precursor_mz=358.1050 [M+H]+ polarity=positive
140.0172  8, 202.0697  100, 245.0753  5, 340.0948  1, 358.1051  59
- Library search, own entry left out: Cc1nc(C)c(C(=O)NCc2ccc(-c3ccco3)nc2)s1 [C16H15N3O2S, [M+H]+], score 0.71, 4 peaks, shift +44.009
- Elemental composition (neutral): C18H19N3OS2
- Can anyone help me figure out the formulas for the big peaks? 245.0753 C13H13N2OS+; 202.0697 C12H12NS+; 140.0172 C6H6NOS+
- Present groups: amide; benzene ring; thiazole
- Deduced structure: c1(-c2ccccc2)nc(CCNC(=O)c2sc(C)nc2C)sc1C
- Name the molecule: 2,4-dimethyl-N-[2-(5-methyl-4-phenyl-1,3-thiazol-2-yl)ethyl]-1,3-thiazole-5-carboxamide
- Instrument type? Bruker timsTOF Pro 2
- Energy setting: 20 eV
- CCS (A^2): 185.0
